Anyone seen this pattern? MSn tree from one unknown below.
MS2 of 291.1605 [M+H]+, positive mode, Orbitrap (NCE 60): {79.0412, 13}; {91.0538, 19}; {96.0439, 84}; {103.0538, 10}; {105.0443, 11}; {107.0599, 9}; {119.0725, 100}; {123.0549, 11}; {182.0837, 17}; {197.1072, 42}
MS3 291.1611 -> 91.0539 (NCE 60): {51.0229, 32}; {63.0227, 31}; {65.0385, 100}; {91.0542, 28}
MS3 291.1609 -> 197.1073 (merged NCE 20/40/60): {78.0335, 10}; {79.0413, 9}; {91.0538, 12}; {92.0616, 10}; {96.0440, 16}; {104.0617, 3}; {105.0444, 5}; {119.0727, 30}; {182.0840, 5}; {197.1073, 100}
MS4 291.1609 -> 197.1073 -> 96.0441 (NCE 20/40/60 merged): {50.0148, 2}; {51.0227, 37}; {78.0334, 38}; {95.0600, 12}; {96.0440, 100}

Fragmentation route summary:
C18H19N4+ -(C11H12N4)-> C7H7+
C18H19N4+ -(C5H6N2)-> C13H13N2+
Formula: C18H18N4
Class: Benzene and substituted derivatives / Benzylamines
Smiles: c1ccc(NCc2ccc(CNc3ccccn3)cc2)nc1
